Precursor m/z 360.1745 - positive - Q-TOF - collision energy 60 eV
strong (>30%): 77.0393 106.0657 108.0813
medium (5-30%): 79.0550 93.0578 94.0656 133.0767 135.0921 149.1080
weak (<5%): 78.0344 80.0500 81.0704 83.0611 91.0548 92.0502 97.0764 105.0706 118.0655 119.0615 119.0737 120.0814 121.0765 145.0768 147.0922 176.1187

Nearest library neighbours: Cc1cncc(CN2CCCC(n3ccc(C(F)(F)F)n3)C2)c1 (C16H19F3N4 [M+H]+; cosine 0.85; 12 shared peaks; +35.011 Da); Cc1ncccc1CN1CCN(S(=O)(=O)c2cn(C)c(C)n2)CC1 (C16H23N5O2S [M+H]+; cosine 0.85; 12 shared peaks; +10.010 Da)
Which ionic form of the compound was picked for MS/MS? [M+H]+
Which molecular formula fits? C19H25N3O2S
Formula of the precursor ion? C19H26N3O2S+
What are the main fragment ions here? 108.0813 C7H10N+; 106.0657 C7H8N+; 77.0393 C6H5+
SMILES: c1ncc(C)cc1CN1CCN(S(=O)(=O)c2cc(C)ccc2C)CC1
Substance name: 1-(2,5-dimethylbenzenesulfonyl)-4-[(5-methylpyridin-3-yl)methyl]piperazine
